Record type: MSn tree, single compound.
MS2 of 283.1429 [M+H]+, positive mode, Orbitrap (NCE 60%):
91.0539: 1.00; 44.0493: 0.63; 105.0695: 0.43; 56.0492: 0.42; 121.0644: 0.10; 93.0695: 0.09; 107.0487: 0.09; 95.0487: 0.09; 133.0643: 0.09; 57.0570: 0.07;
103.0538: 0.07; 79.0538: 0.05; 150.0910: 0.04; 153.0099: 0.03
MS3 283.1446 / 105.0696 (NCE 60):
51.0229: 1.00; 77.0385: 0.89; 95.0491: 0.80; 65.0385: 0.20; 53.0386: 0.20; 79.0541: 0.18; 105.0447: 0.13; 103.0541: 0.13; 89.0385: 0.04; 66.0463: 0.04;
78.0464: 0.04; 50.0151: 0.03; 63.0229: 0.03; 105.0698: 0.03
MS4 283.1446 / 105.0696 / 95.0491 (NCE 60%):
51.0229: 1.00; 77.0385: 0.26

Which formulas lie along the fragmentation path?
C17H19N2O2+, minus C9H10N2O2 gives C8H9+
1. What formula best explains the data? C17H18N2O2
2. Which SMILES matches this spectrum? O=C(NCc1ccccc1)N1CCOc2ccccc2C1
